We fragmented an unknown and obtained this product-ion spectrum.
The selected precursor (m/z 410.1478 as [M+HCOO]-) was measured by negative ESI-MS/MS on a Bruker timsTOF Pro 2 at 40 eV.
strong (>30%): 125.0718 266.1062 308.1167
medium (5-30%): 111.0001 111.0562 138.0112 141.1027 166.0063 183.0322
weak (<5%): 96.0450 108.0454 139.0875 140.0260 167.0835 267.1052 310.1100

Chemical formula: C18H24ClN3O3. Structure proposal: O=C(NC1CCN(C(C)=O)CC1)N1CCC(O)C1c1ccc(Cl)cc1.
